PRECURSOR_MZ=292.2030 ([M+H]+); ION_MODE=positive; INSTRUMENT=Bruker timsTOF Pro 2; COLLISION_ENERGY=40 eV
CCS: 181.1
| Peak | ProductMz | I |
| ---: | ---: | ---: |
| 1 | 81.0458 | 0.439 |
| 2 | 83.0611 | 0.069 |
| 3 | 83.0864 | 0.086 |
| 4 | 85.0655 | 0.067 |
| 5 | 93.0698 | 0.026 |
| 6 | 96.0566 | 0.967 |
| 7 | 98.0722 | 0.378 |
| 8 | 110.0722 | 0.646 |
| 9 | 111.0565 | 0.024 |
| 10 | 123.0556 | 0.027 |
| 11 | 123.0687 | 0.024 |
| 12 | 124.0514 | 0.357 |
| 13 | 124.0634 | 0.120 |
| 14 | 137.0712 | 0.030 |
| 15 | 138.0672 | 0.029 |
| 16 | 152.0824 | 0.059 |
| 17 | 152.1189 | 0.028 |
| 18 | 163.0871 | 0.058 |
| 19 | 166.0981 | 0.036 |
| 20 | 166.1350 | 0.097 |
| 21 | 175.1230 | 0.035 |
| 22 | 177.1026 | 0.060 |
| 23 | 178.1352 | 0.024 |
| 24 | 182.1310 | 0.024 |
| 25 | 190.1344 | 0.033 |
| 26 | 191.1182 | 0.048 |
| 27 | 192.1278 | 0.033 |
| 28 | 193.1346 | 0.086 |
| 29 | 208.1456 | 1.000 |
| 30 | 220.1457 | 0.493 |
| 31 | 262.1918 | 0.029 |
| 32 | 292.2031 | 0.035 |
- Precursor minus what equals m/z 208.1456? C5H8O
- Provide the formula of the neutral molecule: C16H25N3O2
- From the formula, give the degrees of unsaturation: 6
- Please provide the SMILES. c1c(NC(=O)CCCC2CC2)c(C)nn1C1CCOCC1
- Identify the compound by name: 4-cyclopropyl-N-[3-methyl-1-(oxan-4-yl)-1H-pyrazol-4-yl]butanamide
